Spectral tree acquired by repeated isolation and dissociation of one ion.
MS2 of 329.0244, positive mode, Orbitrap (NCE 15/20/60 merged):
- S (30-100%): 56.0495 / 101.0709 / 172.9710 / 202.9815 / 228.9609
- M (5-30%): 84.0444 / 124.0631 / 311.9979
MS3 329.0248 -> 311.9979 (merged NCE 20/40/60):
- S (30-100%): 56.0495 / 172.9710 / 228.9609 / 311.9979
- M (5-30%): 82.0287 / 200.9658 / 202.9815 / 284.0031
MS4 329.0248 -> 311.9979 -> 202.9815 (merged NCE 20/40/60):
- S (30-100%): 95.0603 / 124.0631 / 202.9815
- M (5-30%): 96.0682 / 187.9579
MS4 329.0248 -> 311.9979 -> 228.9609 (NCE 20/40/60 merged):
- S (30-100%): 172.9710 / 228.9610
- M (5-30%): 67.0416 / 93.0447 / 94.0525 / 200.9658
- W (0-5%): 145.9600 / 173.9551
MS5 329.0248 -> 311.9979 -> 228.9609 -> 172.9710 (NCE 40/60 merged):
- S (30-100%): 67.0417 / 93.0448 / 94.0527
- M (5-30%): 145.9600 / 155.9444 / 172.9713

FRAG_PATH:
C11H14BrN4O3+ -(H3N)-> C11H11BrN3O3+ -(C5H3NO2)-> C6H8BrN2O+
C11H14BrN4O3+ -(H3N)-> C11H11BrN3O3+ -(C4H5NO)-> C7H6BrN2O2+ -(C2O2)-> C5H6BrN2+
- So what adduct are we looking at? [M+H]+
- Best-fit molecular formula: C11H13BrN4O3
- Structure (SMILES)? Cn1cc(Br)cc(NC(=O)NC2(C(N)=O)CC2)c1=O
